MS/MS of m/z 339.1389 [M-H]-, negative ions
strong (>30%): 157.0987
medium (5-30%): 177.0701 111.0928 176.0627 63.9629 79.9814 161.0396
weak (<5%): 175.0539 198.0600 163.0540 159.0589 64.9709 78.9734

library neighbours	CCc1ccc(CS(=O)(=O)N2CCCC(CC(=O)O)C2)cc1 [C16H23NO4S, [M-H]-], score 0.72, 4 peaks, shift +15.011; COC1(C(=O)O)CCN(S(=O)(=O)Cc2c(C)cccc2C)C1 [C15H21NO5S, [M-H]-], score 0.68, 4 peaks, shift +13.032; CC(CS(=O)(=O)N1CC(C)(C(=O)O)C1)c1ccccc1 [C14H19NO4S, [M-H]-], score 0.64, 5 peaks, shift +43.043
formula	C16H24N2O4S
fragments	198.0600 C9H12NO2S-; 177.0701 C6H13N2O2S-; 176.0627 C6H12N2O2S-; 175.0539 C6H11N2O2S-; 157.0987 C7H13N2O2-; 111.0928 C6H11N2-; 79.9814 H2NO2S-; 63.9629 O2S-
groups	carboxylic acid; tertiary amine; sulfonamide; benzene ring; piperidine
smiles	Cc1cccc(C)c1CS(=O)(=O)NC1CCN(CC(=O)O)CC1
name	2-{4-[(2,6-dimethylphenyl)methanesulfonamido]piperidin-1-yl}acetic acid
instrument	Bruker timsTOF Pro 2
collision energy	40 eV
ccs	180.1
